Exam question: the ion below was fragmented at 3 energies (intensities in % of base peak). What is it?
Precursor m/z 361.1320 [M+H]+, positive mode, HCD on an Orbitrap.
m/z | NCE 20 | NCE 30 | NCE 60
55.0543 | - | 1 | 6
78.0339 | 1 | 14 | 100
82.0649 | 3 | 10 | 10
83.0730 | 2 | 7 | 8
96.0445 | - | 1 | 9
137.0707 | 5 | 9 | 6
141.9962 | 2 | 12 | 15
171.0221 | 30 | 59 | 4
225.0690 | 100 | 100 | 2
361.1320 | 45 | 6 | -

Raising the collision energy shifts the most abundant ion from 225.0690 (C10H13N2O2S+) to 78.0339 (C5H4N+).
Which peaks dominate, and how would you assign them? 225.0690 C10H13N2O2S+; 171.0221 C6H7N2O2S+; 141.9962 C5H4NO2S+; 82.0649 C5H8N+; 78.0339 C5H4N+. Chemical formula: C17H20N4O3S. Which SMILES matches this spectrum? O=S(=O)(c1cccnc1)N1CCC(COc2ccc(C3CC3)nn2)C1. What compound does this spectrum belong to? 3-cyclopropyl-6-{[1-(pyridine-3-sulfonyl)pyrrolidin-3-yl]methoxy}pyridazine.
